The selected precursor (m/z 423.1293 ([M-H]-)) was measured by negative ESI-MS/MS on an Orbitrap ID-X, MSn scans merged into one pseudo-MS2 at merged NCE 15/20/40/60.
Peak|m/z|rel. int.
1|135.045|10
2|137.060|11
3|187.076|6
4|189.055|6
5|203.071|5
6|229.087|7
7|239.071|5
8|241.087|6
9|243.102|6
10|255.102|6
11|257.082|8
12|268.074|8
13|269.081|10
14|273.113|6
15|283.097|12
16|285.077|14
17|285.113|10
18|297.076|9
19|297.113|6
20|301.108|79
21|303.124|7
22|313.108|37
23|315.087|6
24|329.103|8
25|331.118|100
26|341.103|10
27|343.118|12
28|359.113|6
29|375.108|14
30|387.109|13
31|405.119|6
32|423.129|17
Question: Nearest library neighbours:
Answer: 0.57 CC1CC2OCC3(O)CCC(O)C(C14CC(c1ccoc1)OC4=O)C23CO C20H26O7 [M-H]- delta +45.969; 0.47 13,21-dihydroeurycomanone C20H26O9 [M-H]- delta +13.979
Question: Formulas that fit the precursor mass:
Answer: C12H25ClF3N6O3P (-0.1 ppm), C20H24O10 (-0.9 ppm), C16H20F4N4O5 (-1.0 ppm), C14H20ClF3N8O2 (+3.8 ppm), C22H18F2N4O3 (+4.4 ppm); 110 CHNOPSFCl formulas within 5 ppm
Question: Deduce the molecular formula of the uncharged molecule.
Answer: C20H24O10
Question: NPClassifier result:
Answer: Terpenoids; Triterpenoids; Quassinoids
Question: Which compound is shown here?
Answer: Pasakbumin b
Question: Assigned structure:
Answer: CC1=CC(=O)C(O)C2(C)C1CC1OC(=O)C(O)C3(O)C4(CO4)C(O)C4(O)OCC13C42
Question: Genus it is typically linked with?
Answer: Eurycoma
